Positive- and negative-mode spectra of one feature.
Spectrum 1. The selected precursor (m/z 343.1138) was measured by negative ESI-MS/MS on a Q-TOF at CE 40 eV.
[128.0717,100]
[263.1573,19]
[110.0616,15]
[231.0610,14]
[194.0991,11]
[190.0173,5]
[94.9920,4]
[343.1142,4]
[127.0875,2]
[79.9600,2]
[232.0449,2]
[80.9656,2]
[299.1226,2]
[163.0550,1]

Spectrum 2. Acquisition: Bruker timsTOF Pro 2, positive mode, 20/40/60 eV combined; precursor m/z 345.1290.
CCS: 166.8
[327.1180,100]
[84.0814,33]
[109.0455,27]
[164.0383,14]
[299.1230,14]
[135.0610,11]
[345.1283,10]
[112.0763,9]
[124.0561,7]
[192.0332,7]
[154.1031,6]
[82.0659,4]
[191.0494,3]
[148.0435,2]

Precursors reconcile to 344.1211 from 343.1138 as [M-H]-; 344.1217 from 345.1290 as [M+H]+.
1. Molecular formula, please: C15H21FN2O4S
2. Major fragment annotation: from the [M+H]+ precursor, 327.1180 C15H20FN2O3S+, 299.1230 C14H20FN2O2S+, 164.0383 C5H10NO3S+, 109.0455 C7H6F+, 84.0814 C5H10N+
3. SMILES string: O=C(O)C1CCCN(S(=O)(=O)NCCCc2cccc(F)c2)C1
